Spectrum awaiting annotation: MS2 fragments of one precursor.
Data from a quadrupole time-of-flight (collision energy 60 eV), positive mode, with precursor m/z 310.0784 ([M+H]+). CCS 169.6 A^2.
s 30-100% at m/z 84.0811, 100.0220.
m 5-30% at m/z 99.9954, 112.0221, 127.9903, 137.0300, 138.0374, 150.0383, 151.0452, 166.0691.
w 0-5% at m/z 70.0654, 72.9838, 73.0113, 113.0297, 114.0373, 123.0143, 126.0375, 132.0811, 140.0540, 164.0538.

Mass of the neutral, [M+H]+ basis: 310.0784 - 1.0073 = 309.0711 Da
Searched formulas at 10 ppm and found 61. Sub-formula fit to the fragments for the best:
C10H17FN3O3PS -0.3 ppm, 100%
C11H17ClFN3O2S -0.9 ppm, 100%
C9H13F2N5O3S +1.3 ppm, 100%
C14H16ClN3OS +2.8 ppm, 100%
C13H16N3O2PS +3.4 ppm, 100%
On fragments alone C14H16ClN3OS and C9H13F2N5O3S are a draw. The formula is C14H16ClN3OS (+2.8 ppm, RDBE 8).
Diagnostic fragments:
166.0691 C9H12NS+, loss of C5H5ClN2O
151.0452 C8H9NS+, loss of C6H8ClN2O
138.0374 C7H8NS+, loss of C7H9ClN2O
137.0300 C7H7NS+, loss of C7H10ClN2O
127.9903 C5H3ClNO+, loss of C9H14N2S
112.0221 C5H6NS+, loss of C9H11ClN2O
100.0220 C4H6NS+, loss of C10H11ClN2O
99.9954 C4H3ClN+, loss of C10H14N2OS
84.0811 C5H10N+, loss of C9H7ClN2OS; tetrahydropyridinium (piperidine type)
Possible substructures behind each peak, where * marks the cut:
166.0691 *CCCCC(*)c1nc(C)cs1
151.0452 *CCCC(*)c1nc(C)cs1
138.0374 *CCC(*)c1nc(C)cs1
137.0300 *CCC(*)c1nc(C)cs1
The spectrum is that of 1-(4-chloro-1H-pyrrole-2-carbonyl)-2-(4-methyl-1,3-thiazol-2-yl)piperidine, C14H16ClN3OS, SMILES Cc1csc(C2CCCCN2C(=O)c2cc(Cl)c[nH]2)n1.
